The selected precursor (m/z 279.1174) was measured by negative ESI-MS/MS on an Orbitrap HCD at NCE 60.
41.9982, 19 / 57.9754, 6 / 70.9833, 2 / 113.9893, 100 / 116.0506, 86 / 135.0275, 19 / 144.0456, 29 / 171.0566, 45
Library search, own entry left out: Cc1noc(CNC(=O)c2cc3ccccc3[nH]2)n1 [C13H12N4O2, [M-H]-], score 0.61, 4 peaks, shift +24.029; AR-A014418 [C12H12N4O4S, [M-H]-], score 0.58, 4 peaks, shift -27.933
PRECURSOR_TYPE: [M-H]-
Candidate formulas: C14H20N2O2S (+0.5 ppm), C14H17F5 (-1.3 ppm), C7H20N8S2 (-2.0 ppm), C12H22FO4P (+2.5 ppm), C11H18F2N2O4 (+4.3 ppm); 11 CHNOPSFCl formulas within 5 ppm
Deduce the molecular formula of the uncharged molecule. C14H20N2O2S
Main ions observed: 144.0456 C9H6NO-; 116.0506 C8H6N-; 113.9893 C3H2N2OS-; 57.9754 CNS-; 41.9982 CNO-
Identify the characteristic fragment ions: 41.9982 = cyanate
Functional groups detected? carbamate, benzene ring
Deduced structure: c1(CC(NC(=O)OC(C)(C)C)C(N)=S)ccccc1
